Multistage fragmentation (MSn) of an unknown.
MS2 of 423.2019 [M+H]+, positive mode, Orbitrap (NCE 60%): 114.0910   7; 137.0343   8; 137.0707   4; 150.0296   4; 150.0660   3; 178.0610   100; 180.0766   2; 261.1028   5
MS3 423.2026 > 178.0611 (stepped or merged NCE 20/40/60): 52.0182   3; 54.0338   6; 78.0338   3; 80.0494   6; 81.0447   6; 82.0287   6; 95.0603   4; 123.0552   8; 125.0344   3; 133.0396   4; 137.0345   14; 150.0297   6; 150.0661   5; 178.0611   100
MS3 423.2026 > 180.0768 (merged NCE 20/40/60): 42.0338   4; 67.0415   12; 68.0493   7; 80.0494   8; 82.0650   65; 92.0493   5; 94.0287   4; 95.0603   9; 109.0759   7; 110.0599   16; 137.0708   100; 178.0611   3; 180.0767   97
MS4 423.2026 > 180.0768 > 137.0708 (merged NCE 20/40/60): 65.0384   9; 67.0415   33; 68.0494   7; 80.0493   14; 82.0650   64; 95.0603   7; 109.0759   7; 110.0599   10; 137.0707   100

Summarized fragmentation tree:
C23H27N4O4+ -(C15H19NO2)-> C8H8N3O2+
C23H27N4O4+ -(C15H17NO2)-> C8H10N3O2+ -(CHNO)-> C7H9N2O+
Deduce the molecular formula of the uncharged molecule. C23H26N4O4. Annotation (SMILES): COc1ccc2ccccc2c1C1NC(=O)NC2=C1C(=O)N(CCN1CCOCC1)C2.
